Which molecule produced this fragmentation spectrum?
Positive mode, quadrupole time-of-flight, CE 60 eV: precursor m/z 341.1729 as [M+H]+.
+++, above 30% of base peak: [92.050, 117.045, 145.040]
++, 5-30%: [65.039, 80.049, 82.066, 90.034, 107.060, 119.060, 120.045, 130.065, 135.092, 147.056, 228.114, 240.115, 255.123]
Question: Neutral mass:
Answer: 340.1648
Question: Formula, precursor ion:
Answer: C17H21N6O2+
Question: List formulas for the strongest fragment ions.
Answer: 228.114 C13H14N3O+; 145.040 C8H5N2O+; 119.060 C7H7N2+; 117.045 C7H5N2+; 92.050 C6H6N+
Question: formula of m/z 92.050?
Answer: C6H6N+
Question: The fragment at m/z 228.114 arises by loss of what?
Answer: C4H7N3O
Question: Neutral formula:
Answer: C17H20N6O2
Question: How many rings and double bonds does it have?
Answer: 11
Question: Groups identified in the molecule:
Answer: amide; methoxy; pyridine; piperidine; imidazole
Question: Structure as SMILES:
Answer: C1CCCC(c2nc(COC)n[nH]2)N1C(=O)c1ccc2cncn2c1
